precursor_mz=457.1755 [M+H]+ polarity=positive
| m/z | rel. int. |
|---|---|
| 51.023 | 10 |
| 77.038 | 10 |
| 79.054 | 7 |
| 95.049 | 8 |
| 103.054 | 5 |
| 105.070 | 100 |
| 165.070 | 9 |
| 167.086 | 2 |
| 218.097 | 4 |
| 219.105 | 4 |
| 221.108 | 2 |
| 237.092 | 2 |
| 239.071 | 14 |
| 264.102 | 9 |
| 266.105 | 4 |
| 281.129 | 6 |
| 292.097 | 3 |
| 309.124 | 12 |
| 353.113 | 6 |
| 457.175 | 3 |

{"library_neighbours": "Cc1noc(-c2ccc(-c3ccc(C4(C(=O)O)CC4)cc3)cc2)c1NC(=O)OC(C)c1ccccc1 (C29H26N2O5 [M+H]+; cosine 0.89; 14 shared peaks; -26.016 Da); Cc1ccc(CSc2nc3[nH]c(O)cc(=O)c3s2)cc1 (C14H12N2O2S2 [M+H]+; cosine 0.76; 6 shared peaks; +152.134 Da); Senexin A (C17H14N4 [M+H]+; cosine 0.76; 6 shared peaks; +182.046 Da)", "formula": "C27H24N2O5", "fragments": "309.124 C18H17N2O3+; 264.102 C17H14NO2+; 165.070 C13H9+; 105.070 C8H9+; 77.038 C6H5+", "smiles": "O=C(O)Cc1ccc(-c2ccc(-c3onc(C)c3NC(=O)OC(C)c3ccccc3)cc2)cc1", "instrument": "Orbitrap ID-X, MSn scans merged into one pseudo-MS2", "collision_energy": "NCE 15/20/40/60 merged"}
